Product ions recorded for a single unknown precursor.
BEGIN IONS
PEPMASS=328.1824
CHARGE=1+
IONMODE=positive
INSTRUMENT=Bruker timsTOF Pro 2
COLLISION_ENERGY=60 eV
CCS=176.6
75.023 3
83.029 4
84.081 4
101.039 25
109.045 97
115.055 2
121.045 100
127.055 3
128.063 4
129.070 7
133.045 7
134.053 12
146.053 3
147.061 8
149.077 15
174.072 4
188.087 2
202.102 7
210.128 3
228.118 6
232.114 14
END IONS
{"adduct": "[M+H]+", "neutral_mass": "327.1747", "precursor_ion": "C19H23FN3O+", "fragments": "149.077 C10H10F+, 121.045 C8H6F+, 109.045 C7H6F+", "diagnostic_ions": "109.045 = fluorobenzyl", "formula": "C19H22FN3O", "rdbe": "10", "groups": "amide; benzene ring; pyrrolidine; pyrazole; aryl fluoride", "smiles": "O=C(N1CCCC1Cn1cccn1)C1(c2cccc(F)c2)CCC1"}
